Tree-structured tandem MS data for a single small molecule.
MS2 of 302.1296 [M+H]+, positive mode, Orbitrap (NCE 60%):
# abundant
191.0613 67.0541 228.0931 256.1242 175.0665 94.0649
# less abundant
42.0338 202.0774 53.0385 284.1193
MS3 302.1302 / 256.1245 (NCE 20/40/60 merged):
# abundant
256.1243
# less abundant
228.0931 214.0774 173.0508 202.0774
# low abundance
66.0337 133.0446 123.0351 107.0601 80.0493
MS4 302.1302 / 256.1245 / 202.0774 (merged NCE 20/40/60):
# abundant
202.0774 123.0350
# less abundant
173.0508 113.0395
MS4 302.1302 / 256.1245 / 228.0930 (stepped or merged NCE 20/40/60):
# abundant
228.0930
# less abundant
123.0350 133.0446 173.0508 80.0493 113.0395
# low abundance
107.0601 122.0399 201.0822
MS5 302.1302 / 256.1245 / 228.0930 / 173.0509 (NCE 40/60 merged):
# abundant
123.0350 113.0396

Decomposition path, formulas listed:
C16H17FN3O2+, minus CH2O2 gives C15H15FN3+, minus C4H6 gives C11H9FN3+
C16H17FN3O2+, minus CH2O2 gives C15H15FN3+, minus C2H4 gives C13H11FN3+, minus C3H5N gives C10H6FN2+
Assigned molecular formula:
C16H16FN3O2
Deduced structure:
O=C(O)C1CCCN(c2ccc(-c3ccc(F)cc3)nn2)C1
